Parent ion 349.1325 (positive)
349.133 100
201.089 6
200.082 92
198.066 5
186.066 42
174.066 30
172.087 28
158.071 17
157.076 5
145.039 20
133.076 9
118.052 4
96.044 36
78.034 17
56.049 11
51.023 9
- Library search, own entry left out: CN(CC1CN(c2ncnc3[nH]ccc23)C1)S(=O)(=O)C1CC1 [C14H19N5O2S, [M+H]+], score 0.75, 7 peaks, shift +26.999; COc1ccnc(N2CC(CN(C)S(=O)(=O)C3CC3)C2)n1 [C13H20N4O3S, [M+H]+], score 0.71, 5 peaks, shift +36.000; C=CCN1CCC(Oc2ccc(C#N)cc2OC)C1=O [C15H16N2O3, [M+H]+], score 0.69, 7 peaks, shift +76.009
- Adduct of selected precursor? [M+H]+
- Formula: C16H20N4O3S
- Major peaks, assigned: 200.082 C11H10N3O+, 186.066 C10H8N3O+, 174.066 C9H8N3O+
- What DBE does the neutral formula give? 9
- Proposed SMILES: CN(CC1CN(c2cc(=O)n3ccccc3n2)C1)S(=O)(=O)C1CC1
- State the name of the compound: N-methyl-N-[(1-{4-oxo-4H-pyrido[1,2-a]pyrimidin-2-yl}azetidin-3-yl)methyl]cyclopropanesulfonamide
- Instrument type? Orbitrap ID-X, MSn scans merged into one pseudo-MS2
- Collision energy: merged NCE 20/40/45/60
